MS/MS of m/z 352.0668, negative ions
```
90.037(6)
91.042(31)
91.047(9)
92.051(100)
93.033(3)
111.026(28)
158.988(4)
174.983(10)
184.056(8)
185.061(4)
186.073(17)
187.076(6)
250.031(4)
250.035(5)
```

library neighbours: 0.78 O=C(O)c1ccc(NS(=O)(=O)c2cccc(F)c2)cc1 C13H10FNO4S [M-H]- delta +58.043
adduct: [M-H]-
candidate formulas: C9H13F6N5OS (-1.2 ppm), C16H16FNO5S (+2.1 ppm), C13H15ClF3N3O3 (-3.8 ppm), C16H11N5O5 (-5.5 ppm), C13H20FNO5S2 (-7.4 ppm); 111 CHNOPSFCl formulas within 10 ppm
formula: C16H16FNO5S
fragments: 250.035 C12H9FNO2S-; 111.026 C6H4FO-; 92.051 C6H6N-
rdbe: 9
groups: carboxylic acid, alcohol, aniline nitrogen, sulfonamide, benzene ring, aryl fluoride
name: 2-fluoro-5-[(2-hydroxypropyl)(phenyl)sulfamoyl]benzoic acid
smiles: CC(O)CN(c1ccccc1)S(=O)(=O)c1ccc(F)c(C(=O)O)c1
instrument: Bruker timsTOF Pro 2
collision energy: 60 eV
ccs: 174.3
